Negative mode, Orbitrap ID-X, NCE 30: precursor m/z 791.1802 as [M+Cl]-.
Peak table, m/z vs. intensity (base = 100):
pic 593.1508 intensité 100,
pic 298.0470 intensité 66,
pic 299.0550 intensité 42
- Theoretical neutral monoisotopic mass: 756.2113
- Peak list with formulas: 593.1508 C27H29O15-
- formula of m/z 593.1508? C27H29O15-
- Proposed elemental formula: C33H40O20
- What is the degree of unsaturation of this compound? 14
- Pathway/superclass/class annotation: Shikimates and Phenylpropanoids; Flavonoids
- What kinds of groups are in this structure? phenol; alcohol; methoxy; glycoside; benzene ring
- Name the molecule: Complanatoside b
- Elucidated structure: COc1cc(O)c2c(=O)c(OC3OC(CO)C(O)C(O)C3OC3OCC(O)(CO)C3O)c(-c3ccc(OC4OC(CO)C(O)C(O)C4O)cc3)oc2c1
